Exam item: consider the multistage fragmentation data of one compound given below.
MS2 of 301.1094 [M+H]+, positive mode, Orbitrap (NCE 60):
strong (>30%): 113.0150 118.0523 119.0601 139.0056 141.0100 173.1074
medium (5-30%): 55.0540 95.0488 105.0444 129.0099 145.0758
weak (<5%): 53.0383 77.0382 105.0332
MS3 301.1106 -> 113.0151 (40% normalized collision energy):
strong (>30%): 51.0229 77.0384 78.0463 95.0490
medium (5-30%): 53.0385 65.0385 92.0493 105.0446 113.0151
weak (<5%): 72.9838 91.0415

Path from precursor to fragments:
C17H18ClN2O+ -(C11H12N2O)-> C6H6Cl+
FORMULA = C17H17ClN2O
SMILES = O(CCCCn1cnc2ccccc21)c1ccc(Cl)cc1
